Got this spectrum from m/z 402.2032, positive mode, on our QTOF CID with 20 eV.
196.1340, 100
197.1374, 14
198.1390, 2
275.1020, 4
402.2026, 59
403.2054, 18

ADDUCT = [M+H]+
FORMULA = C21H27N3O5
PRECURSOR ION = C21H28N3O5+
FRAGMENTS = 275.1020 C14H15N2O4+; 196.1340 C11H18NO2+
GROUPS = amide; methoxy; benzene ring; pyrrolidine; pyrimidine
SMILES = COc1cc2ncn(CCCC(=O)N3CCC4(CCOC4)C3)c(=O)c2cc1OC
NAME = 6,7-dimethoxy-3-(4-{2-oxa-7-azaspiro[4.4]nonan-7-yl}-4-oxobutyl)-3,4-dihydroquinazolin-4-one
